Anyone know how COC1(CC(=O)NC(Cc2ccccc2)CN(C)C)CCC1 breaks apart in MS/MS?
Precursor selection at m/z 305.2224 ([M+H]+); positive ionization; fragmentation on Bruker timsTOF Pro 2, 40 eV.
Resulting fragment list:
(67.0540 2)
(85.0649 100)
(91.0543 59)
(95.0494 11)
(112.0758 10)
(115.0546 7)
(117.0703 83)
(134.0973 18)
(162.1280 29)
(176.1080 26)
(200.1076 12)
(205.1341 6)
(228.1386 27)
